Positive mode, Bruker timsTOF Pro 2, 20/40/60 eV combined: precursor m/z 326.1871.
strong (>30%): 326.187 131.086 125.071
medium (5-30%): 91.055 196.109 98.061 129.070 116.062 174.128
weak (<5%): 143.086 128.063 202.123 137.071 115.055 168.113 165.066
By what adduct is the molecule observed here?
[M+H]+
Neutral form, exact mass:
325.1790
What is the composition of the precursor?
C19H24N3O2+
Which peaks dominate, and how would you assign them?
196.109 C9H14N3O2+, 174.128 C12H16N+, 131.086 C10H11+, 129.070 C10H9+, 125.071 C6H9N2O+, 116.062 C9H8+, 98.061 C5H8NO+, 91.055 C7H7+
What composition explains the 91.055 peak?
C7H7+
Which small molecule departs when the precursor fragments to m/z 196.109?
C10H10
Can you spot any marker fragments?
91.055 = benzyl/tropylium
What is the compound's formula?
C19H23N3O2
Hydrogen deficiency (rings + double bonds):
10
Which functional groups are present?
amide, benzene ring, pyrimidine
Give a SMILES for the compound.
Cc1ncn(CC(=O)N(C)C2CCCc3ccccc32)c(=O)c1C
